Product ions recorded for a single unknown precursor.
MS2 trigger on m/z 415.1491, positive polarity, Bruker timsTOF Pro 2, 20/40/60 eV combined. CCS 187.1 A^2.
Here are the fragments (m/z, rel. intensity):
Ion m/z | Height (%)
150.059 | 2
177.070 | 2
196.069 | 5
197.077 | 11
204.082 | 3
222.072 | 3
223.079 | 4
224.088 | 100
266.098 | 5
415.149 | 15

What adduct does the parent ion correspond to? [M+H]+
Composition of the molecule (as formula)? C22H23FN2O3S
2D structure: O=C(CCc1c(-c2ccc(F)cc2)[nH]c2ccccc12)NC1CCS(=O)(=O)CC1
